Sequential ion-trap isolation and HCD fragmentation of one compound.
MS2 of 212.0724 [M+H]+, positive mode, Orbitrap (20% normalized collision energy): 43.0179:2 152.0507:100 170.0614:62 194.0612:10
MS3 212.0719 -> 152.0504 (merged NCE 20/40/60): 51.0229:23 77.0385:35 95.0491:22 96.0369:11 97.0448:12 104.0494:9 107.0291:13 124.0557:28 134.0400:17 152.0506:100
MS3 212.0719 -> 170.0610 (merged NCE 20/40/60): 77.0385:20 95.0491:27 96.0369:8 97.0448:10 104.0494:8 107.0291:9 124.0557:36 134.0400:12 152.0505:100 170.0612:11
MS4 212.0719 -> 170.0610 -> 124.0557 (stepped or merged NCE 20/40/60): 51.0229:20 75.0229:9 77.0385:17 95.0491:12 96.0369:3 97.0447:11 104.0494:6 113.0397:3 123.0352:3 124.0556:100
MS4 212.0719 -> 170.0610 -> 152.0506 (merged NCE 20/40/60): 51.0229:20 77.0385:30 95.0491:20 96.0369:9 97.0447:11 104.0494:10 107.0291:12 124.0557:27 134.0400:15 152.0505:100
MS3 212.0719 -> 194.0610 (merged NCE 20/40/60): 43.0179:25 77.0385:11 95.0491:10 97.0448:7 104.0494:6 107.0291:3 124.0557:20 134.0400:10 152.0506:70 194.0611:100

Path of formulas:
C10H11FNO3+ -(C2H4O2)-> C8H7FNO+
C10H11FNO3+ -(C2H2O)-> C8H9FNO2+ -(CH2O2)-> C7H7FN+
C10H11FNO3+ -(C2H2O)-> C8H9FNO2+ -(H2O)-> C8H7FNO+
C10H11FNO3+ -(H2O)-> C10H9FNO2+
{"formula": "C10H10FNO3", "smiles": "CC(=O)N(C)c1c(F)cccc1C(=O)O", "name": "3-fluoro-2-(N-methylacetamido)benzoic acid"}
